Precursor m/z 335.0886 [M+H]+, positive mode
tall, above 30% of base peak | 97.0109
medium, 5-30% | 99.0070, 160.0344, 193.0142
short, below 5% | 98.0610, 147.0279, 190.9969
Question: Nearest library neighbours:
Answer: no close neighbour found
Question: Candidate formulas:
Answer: C16H18N2O2S2 (+1.1 ppm), C13H16F6OS (-3.8 ppm), C8H21Cl2N6O2P (-8.2 ppm); 97 CHNOPSFCl formulas within 10 ppm
Question: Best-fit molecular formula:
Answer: C16H18N2O2S2
Question: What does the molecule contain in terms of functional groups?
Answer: amide, thiophene
Question: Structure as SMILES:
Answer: O=C(NCc1ccsc1)C1(C(=O)NCc2ccsc2)CCC1
Question: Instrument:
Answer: Bruker timsTOF Pro 2
Question: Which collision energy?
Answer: 40 eV
Question: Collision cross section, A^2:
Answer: 182.7
